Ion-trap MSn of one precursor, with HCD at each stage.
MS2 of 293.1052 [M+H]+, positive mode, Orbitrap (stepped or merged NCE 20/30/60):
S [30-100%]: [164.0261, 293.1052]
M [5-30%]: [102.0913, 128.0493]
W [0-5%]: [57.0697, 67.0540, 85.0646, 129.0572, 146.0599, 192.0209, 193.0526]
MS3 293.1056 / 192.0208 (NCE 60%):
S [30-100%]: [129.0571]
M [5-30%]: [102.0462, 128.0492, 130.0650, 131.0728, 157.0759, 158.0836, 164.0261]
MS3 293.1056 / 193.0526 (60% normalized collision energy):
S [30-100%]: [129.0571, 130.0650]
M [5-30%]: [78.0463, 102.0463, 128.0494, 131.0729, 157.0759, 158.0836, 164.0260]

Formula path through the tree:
C15H18ClN2O2+, minus C5H11NO gives C10H7ClNO+
C15H18ClN2O2+, minus C5H8O2 gives C10H10ClN2+
FORMULA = C15H17ClN2O2
NAME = 2-(6-chloro-1H-indol-3-yl)-N-[(oxolan-3-yl)methyl]acetamide
SMILES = O=C(Cc1c[nH]c2cc(Cl)ccc12)NCC1CCOC1
